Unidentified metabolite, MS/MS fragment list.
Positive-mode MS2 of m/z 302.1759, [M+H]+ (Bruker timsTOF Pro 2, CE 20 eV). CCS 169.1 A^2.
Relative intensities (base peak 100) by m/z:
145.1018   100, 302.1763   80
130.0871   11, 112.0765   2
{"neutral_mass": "301.1678", "precursor_ion": "C18H24NO3+", "fragments": "145.1018 C11H13+; 130.0871 C6H12NO2+", "formula": "C18H23NO3", "rdbe": "8", "groups": "carboxylic acid, amide, benzene ring, piperidine", "smiles": "c1ccc2c(c1)CCCC2(C)C(=O)N1CCC(C(=O)O)CC1"}
